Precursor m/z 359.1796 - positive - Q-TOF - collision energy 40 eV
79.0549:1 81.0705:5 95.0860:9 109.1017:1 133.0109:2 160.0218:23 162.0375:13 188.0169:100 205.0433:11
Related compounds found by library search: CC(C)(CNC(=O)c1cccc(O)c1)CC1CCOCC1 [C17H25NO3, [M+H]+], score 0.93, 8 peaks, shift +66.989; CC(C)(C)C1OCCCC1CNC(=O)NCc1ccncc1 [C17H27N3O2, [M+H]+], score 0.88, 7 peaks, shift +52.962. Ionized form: [M+H]+. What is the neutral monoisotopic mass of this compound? 358.1715. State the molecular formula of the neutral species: C20H26N2O2S. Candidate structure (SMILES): c1cc(-c2cscn2)ccc1C(=O)NC1CCOC(C(CC)CC)C1.
